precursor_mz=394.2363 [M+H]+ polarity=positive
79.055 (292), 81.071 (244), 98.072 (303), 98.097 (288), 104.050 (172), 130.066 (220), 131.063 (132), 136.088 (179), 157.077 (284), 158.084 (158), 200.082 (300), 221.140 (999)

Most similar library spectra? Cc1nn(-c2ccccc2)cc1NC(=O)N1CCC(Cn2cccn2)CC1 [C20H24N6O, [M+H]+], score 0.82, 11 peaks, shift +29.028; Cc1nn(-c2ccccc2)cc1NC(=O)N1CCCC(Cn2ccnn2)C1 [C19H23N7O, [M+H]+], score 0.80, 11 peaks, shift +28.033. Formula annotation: C21H27N7O. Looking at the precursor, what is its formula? C21H28N7O+. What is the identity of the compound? 3-[(3,5-dimethyl-1H-1,2,4-triazol-1-yl)methyl]-N-(3-methyl-1-phenyl-1H-pyrazol-4-yl)piperidine-1-carboxamide. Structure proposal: Cc1nc(C)n(CC2CCCN(C(=O)Nc3cn(-c4ccccc4)nc3C)C2)n1. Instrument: Bruker timsTOF Pro 2. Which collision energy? 60 eV. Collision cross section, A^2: 202.8.
